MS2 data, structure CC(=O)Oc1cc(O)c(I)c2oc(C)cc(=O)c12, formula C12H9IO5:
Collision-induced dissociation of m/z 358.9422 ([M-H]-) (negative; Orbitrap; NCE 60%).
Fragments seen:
|| M/Z || Height || Annotation ||
|| 96.0208 || 8 ||  ||
|| 118.0414 || 2 ||  ||
|| 126.9039 || 100 || I- ||
|| 161.0230 || 2 || C9H5O3- ||
|| 162.0310 || 3 || C9H6O3- ||
|| 190.0257 || 7 || C10H6O4- ||
|| 316.9293 || 5 || C10H6IO4- ||
